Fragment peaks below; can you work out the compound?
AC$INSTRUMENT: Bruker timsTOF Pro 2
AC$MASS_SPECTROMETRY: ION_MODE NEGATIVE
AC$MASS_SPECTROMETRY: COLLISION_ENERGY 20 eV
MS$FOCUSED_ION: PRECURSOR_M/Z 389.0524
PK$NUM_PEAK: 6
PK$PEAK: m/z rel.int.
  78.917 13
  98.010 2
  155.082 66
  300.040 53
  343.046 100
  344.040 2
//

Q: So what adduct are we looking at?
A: [M+HCOO]-
Q: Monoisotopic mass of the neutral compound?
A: 344.0536
Q: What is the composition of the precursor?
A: C15H19BrFN2O4-
Q: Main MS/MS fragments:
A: 343.046 C14H17BrFN2O2-; 300.040 C13H16BrFNO-; 155.082 C7H11N2O2-; 78.917 Br-
Q: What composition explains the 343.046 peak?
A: C14H17BrFN2O2-
Q: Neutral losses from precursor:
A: CH2O2 (formic acid from the adduct) to 343.046
Q: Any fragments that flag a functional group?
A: 78.917 = bromide
Q: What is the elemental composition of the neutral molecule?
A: C14H18BrFN2O2
Q: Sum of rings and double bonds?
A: 6
Q: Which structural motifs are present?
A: amide; benzene ring; aryl fluoride; aryl bromide
Q: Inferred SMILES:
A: Brc1cc(F)cc(C(=O)N(CC(N)=O)CC(C)C)c1C
Q: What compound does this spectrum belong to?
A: 2-[1-(3-bromo-5-fluoro-2-methylphenyl)-N-(2-methylpropyl)formamido]acetamide
